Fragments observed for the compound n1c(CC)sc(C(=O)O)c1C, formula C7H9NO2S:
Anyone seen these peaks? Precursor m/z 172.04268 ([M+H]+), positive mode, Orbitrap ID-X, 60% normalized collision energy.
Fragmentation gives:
42.03368 | 2.2
44.97916 | 33.2
56.04920 | 6.5
68.04914 | 14.5
69.98681 | 11.0
70.99465 | 19.3
72.00246 | 11.0
73.01031 | 34.8
87.01340 | 3.9
94.06487 | 3.2
100.02127 | 5.1 [C4H6NS+]
111.01340 | 4.6 [C5H5NS+]
112.02120 | 7.5 [C5H6NS+]
113.02909 | 100.0 [C5H7NS+]
128.05260 | 9.0 [C6H10NS+]
139.00853 | 2.6 [C6H5NOS+]
157.01905 | 29.6 [C6H7NO2S+]
